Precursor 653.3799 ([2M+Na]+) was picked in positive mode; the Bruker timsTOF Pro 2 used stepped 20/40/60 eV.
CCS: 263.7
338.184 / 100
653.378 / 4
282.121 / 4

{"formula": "C18H25N3O2", "smiles": "COc1ccccc1CCNC(=O)c1cc(C)n(C(C)(C)C)n1"}
